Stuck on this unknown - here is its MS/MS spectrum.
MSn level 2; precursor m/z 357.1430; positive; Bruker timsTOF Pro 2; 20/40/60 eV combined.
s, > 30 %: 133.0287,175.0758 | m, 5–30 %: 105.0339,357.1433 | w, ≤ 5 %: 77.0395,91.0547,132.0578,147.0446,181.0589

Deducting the [M+H]+ adduct from the precursor gives 357.1430 - 1.0073 = 356.1357 Da.
10 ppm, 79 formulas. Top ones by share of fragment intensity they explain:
C12H17FN8O4 +0.1 ppm, 100%
C19H23ClF2O2 +0.7 ppm, 100%
C17H19F3N2O3 +2.7 ppm, 100%
C15H16N8O3 +3.3 ppm, 100%
C19H20N2O5 -4.2 ppm, 100%
Coverage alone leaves C17H19F3N2O3 and C15H16N8O3 tied. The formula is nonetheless C17H19F3N2O3 (+2.7 ppm, RDBE 8).
Product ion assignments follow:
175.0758 C11H11O2+, loss of C6H9F3N2O
133.0287 C8H5O2+, loss of C9H15F3N2O
105.0339 C7H5O+, loss of C10H15F3N2O2; benzoyl
Pieces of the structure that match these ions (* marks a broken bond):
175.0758 *C(=O)c1cccc2c1OCC2(C)C
Best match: CC1(C)COc2c(C(=O)N3CCN(CC(F)(F)F)C(=O)C3)cccc21 [C17H19F3N2O3]
